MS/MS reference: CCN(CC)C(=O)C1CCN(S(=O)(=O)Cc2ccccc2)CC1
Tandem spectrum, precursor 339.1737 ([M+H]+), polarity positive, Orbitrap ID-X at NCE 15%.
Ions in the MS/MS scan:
# Minor (0-5%)
183.1492 [C10H19N2O+], 202.1226
# Intermediate (5-30%)
91.0541 [C7H7+], 231.1161 [C10H19N2O2S+], 275.2119
# Dominant (30-100%)
112.0214 [C5H6NS+], 213.1056 [C10H17N2OS+], 339.1732 [C17H27N2O3S+]
